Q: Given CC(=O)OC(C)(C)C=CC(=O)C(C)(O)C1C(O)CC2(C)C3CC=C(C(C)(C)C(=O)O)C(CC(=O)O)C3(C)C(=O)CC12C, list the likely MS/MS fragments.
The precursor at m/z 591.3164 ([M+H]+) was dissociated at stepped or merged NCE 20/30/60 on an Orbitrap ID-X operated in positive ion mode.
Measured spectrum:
s [over 30%]: [203.107 [C13H15O2+] 175.112 [C12H15O+] 467.279 [C29H39O5+] 95.049 [C6H7O+] 67.054 [C5H7+]]
m [5 to 30%]: [105.070 [C8H9+] 449.269 [C29H37O4+] 161.096 [C11H13O+] 431.260 485.290 [C29H41O6+] 311.202 [C21H27O2+] 133.101 [C10H13+] 119.085 [C9H11+] 97.065 [C6H9O+] 329.213 [C21H29O3+] 107.085 [C8H11+]]
